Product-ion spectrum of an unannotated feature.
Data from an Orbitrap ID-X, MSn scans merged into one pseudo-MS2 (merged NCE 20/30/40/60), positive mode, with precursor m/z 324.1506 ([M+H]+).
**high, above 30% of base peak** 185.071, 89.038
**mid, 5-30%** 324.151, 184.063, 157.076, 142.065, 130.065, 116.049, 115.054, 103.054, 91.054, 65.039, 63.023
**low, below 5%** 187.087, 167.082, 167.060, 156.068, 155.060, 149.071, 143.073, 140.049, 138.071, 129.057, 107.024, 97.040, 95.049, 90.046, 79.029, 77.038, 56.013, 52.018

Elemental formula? C19H18FN3O. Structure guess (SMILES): Fc1ccccc1CCNCc1cccc(Oc2ncccn2)c1.
